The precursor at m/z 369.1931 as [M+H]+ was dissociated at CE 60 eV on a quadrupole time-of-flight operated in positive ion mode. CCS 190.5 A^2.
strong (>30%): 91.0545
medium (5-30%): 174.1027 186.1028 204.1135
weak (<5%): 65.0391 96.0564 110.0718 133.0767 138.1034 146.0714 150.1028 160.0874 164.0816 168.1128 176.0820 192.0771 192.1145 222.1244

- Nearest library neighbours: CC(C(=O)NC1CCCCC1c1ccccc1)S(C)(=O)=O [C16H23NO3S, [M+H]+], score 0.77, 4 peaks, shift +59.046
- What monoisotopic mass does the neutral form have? 368.1848
- Which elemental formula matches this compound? C20H24N4O3
- Note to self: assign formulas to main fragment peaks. 204.1135 C11H14N3O+, 186.1028 C11H12N3+, 174.1027 C10H12N3+, 150.1028 C8H12N3+, 91.0545 C7H7+
- Diagnostic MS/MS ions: 91.0545 = benzyl/tropylium
- Candidate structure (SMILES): O=C(Nc1cc(C2CCOCC2)[nH]n1)C1CC(=O)N(Cc2ccccc2)C1
